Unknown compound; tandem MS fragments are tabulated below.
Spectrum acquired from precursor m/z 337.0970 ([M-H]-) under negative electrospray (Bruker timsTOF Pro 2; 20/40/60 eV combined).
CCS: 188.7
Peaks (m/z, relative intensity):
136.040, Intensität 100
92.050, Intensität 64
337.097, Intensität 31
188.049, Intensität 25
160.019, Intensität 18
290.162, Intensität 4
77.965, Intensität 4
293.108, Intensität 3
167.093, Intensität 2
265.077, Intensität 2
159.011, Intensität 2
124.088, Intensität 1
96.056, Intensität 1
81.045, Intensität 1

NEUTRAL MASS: 338.1049
PRECURSOR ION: C14H17N4O4S-
FRAGMENTS: 188.049 C6H10N3O2S-; 160.019 C4H6N3O2S-; 136.040 C7H6NO2-; 92.050 C6H6N-; 77.965 NO2S-
FORMULA: C14H18N4O4S
RDBE: 8
GROUPS: carboxylic acid, sulfonamide, pyridine, imidazole
SMILES: O=S(=O)(NCCc1cccc(C(=O)O)n1)c1cn(CC)c(C)n1
